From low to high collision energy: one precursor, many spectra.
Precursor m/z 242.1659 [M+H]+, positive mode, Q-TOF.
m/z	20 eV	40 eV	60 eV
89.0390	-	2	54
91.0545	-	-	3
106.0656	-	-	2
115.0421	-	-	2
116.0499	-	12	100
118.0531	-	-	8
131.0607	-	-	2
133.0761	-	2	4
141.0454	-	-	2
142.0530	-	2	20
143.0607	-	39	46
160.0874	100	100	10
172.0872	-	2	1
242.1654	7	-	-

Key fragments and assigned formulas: 160.0874 C9H10N3+, 143.0607 C9H7N2+, 142.0530 C9H6N2+. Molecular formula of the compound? C15H19N3. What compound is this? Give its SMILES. Cc1cccc2c(NC(C)(C)C3CC3)ncnc12.
